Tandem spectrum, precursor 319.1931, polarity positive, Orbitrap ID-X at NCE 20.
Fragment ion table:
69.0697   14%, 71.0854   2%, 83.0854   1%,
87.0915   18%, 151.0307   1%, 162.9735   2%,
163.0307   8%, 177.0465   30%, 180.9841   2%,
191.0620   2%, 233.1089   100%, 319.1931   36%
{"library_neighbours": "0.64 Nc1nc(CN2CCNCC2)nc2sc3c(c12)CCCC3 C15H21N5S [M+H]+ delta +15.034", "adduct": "[M+H]+", "candidate_formulas": "C19H27ClN2 (-1.4 ppm), C20H22N4 (+4.3 ppm), C16H27FO5 (+4.9 ppm); 10 CHNOPSFCl formulas within 5 ppm", "formula": "C19H27ClN2", "fragments": "233.1089 C15H18Cl+, 177.0465 C11H10Cl+, 87.0915 C4H11N2+", "smiles": "CC1(C)CCC(CN2CCNCC2)=C(c2ccc(Cl)cc2)C1"}
